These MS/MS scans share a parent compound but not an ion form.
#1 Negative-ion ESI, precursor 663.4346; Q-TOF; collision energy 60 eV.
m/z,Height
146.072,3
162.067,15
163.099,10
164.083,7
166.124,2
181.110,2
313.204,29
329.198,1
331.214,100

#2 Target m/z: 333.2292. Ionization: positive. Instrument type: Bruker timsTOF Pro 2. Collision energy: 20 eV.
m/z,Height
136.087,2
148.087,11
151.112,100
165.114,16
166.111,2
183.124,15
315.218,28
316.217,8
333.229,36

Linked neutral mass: 332.2209 from 663.4346 as [2M-H]-; 332.2219 from 333.2292 as [M+H]+
Question: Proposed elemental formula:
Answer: C18H28N4O2
Question: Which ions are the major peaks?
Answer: from the [M+H]+ precursor, 315.218 C18H27N4O+, 183.124 C8H15N4O+, 165.114 C8H13N4+, 151.112 C10H15O+, 148.087 C8H10N3+
Question: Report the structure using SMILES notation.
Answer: n1c[nH]c(C2CC(O)C(CNC(=O)C=C3CCC(C)(C)CC3)C2)n1
